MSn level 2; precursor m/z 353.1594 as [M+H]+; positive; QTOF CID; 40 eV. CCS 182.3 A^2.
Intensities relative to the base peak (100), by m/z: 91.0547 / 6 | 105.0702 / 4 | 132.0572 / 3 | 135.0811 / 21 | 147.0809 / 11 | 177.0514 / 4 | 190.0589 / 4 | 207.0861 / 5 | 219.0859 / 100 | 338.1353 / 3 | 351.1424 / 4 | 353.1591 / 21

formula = C17H19F3N4O
smiles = c1cc(OC)cc2c1CCN(c1nc(N(C)C)cc(C(F)(F)F)n1)C2
name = 2-(7-methoxy-1,2,3,4-tetrahydroisoquinolin-2-yl)-N,N-dimethyl-6-(trifluoromethyl)pyrimidin-4-amine
